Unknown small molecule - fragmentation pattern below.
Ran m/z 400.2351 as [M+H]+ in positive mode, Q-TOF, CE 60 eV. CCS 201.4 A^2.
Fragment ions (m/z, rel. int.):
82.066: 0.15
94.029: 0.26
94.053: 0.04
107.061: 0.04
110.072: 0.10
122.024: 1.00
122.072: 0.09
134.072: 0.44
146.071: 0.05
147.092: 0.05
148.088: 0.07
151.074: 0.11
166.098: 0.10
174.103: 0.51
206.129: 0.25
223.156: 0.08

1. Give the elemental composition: C21H29N5O3
2. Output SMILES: COC1CC(CNC(=O)c2cccnc2OCC(C)C)N(c2cc(C)ncn2)C1
